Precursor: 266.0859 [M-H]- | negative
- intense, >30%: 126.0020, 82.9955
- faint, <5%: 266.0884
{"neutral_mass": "267.0929", "formula": "C13H17NO3S", "name": "2-[1-(thiophene-2-amido)cyclohexyl]acetic acid", "smiles": "O=C(O)CC1(NC(=O)c2cccs2)CCCCC1", "instrument": "Bruker timsTOF Pro 2", "collision_energy": "40 eV", "ccs": "163.4"}
